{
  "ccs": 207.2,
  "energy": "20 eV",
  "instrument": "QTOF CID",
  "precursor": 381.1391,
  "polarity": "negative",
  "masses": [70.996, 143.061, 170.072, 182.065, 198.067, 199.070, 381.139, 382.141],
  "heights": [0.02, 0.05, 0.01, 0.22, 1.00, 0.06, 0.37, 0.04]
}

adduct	[M-H]-
neutral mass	382.1463
candidate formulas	C20H22N4O2S (+0.1 ppm), C18H16F2N8 (-0.6 ppm), C14H24F2N4O4S (-5.9 ppm), C13H23FN4O8 (-9.5 ppm); 114 CHNOPSFCl formulas within 10 ppm
formula	C20H22N4O2S
fragments	198.067 C11H8N3O-, 182.065 C9H12NOS-
smiles	Cc1nc(C2CCCOC2)sc1C(=O)NCc1ccc(-c2ccn[nH]2)cc1
